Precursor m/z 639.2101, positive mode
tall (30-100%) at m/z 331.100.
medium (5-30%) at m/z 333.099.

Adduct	[2M+Na]+
Neutral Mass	308.1107
Formula	C14H17FN4OS
Rdbe	8
Instrument	Bruker timsTOF Pro 2
Collision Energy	20 eV
Ccs	243.2
